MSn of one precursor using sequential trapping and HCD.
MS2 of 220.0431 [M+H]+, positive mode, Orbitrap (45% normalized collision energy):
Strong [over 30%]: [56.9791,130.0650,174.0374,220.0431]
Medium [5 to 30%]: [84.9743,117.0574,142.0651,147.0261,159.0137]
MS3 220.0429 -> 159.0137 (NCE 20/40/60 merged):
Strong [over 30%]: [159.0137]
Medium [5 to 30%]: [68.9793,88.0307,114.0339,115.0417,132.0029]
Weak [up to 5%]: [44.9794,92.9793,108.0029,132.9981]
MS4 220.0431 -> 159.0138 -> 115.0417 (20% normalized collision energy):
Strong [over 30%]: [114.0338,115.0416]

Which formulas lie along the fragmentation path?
C11H10NO2S+ -(C2H5O2)-> C9H5NS+ -(CS)-> C8H5N+
1. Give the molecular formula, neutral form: C11H9NO2S
2. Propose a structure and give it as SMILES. Cc1ccc(-c2nc(C(=O)O)cs2)cc1
